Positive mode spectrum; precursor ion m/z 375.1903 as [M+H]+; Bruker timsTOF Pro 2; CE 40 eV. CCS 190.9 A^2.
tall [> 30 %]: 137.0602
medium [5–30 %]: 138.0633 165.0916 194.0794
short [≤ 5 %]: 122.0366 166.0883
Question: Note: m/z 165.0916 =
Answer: C10H13O2+
Question: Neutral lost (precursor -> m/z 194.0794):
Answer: C10H15NO2
Question: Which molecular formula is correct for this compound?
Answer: C18H25F3N2O3
Question: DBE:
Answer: 6
Question: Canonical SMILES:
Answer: FC(F)(F)CN1CCC(C(=O)NCc2ccc(OCC)c(OC)c2)CC1
